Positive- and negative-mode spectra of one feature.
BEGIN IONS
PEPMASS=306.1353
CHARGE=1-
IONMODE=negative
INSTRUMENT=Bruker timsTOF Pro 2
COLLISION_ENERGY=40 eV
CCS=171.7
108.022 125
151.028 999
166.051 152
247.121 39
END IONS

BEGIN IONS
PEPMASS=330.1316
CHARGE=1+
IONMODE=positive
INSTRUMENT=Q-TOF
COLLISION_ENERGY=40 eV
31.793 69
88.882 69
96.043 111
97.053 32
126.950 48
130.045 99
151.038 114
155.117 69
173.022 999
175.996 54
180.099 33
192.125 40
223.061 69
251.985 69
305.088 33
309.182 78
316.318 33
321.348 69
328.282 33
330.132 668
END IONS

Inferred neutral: 307.1426 from 306.1353 as [M-H]-, 307.1424 from 330.1316 as [M+Na]+
{"formula": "C16H21NO5", "fragments": "from the [M+Na]+ precursor, 223.061 C11H11O5+, 180.099 C8H15NNaO2+, 173.022 C8H6NaO3+, 151.038 C8H7O3+, 96.043 C5H6NO+", "smiles": "N(C(=O)c1cccc(OC)c1O)C1(CC(=O)O)CCCCC1"}
